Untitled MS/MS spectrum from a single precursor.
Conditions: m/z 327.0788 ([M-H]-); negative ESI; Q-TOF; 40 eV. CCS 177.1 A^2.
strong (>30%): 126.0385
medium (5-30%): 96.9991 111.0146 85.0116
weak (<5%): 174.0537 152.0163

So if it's [M-H]-, the molecule itself is 327.0788 + 1.0073 = 328.0861 Da.
The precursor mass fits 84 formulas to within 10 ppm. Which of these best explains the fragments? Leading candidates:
C8H15F2N6O4P +0.1 ppm, 100%
C15H15F3N2OS +1.1 ppm, 100%
C13H12N8OS +1.8 ppm, 100%
C14H14F2N2O5 -3.1 ppm, 100%
C12H13F5N2O3 +4.4 ppm, 100%
Both C15H15F3N2OS and C13H12N8OS annotate the same product ions, yet the formula is C15H15F3N2OS (+1.1 ppm, RDBE 8).
Subformula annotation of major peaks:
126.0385 C6H8NS-, loss of C9H6F3NO
111.0146 C5H5NS-, loss of C10H9F3NO
96.9991 C4H3NS-, loss of C11H11F3NO
Proposed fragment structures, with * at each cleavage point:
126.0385 *Cc1nc(CC)cs1
111.0146 *c1nc(CC)cs1
ID: CCc1csc(CC(=O)Nc2ccc(C)c(C(F)(F)F)c2)n1  FORMULA: C15H15F3N2OS
